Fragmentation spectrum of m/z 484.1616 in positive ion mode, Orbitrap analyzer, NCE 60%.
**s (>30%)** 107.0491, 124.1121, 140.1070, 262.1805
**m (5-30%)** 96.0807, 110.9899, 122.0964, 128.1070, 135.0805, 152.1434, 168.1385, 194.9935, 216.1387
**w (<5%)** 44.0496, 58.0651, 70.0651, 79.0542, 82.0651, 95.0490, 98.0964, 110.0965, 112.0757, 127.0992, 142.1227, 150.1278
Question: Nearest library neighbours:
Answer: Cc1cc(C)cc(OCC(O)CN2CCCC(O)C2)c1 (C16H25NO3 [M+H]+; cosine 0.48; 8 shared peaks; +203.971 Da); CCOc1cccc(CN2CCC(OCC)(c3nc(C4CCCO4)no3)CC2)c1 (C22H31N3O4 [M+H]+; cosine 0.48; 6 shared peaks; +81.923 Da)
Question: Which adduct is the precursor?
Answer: [M]+
Question: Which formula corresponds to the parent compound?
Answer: C26H30NO4S2+
Question: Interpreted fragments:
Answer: 262.1805 C16H24NO2+, 140.1070 C8H14NO+, 107.0491 C7H7O+
Question: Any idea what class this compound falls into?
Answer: Quinuclidines
Question: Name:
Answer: Aclidinium
Question: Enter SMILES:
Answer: O=C(OC1C[N+]2(CCCOc3ccccc3)CCC1CC2)C(O)(c1cccs1)c1cccs1
